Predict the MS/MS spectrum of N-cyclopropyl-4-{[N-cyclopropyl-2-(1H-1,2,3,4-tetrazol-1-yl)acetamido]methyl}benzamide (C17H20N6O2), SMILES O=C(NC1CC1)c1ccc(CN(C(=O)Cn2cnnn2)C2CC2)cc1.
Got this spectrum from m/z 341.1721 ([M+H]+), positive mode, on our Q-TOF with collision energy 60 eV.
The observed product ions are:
[{77.039, 0.395} C6H5+; {89.039, 0.516} C7H5+; {90.047, 1.000} C7H6+; {103.055, 0.518} C8H7+; {116.050, 0.432} C8H6N+; {117.058, 0.354} C8H7N+; {118.042, 0.464}; {127.055, 0.419} C10H7+; {128.063, 0.931} C10H8+; {130.066, 0.540} C9H8N+; {131.072, 0.335} C9H9N+; {145.090, 0.446} C10H11N+]
CCS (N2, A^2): 174.5
